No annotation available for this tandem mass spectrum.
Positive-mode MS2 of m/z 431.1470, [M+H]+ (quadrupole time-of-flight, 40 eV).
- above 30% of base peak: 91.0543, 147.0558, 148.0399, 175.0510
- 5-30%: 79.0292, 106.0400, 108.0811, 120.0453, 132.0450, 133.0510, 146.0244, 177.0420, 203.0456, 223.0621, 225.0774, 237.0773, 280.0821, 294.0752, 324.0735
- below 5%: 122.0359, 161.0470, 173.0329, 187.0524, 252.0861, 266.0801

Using [M+H]+, the arithmetic 431.1470 - 1.0073 gives 430.1397 Da for M.
There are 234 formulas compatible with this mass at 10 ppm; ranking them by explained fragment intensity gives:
C19H19FN6O5 -0.9 ppm, 100%
C14H20ClFN10O3 +1.1 ppm, 100%
C13H20FN10O4P +1.5 ppm, 100%
C22H18N6O4 +1.8 ppm, 100%
Tied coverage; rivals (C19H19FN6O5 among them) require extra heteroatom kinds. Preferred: C22H18N6O4, +1.8 ppm, RDBE 17.
Consistent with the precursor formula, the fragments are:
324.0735 C15H10N5O4+, loss of C7H9N
175.0510 C9H7N2O2+, loss of C13H12N4O2
148.0399 C8H6NO2+, loss of C14H13N5O2
147.0558 C8H7N2O+, loss of C14H12N4O3
91.0543 C7H7+, loss of C15H12N6O4; benzyl/tropylium
Spectrum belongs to N-benzyl-2-{2-[5-oxo-3-(pyrimidin-2-yl)-4,5-dihydro-1,2,4-oxadiazol-4-yl]acetamido}benzamide (C22H18N6O4); structure given as O=C(Cn1c(-c2ncccn2)noc1=O)Nc1ccccc1C(=O)NCc1ccccc1.
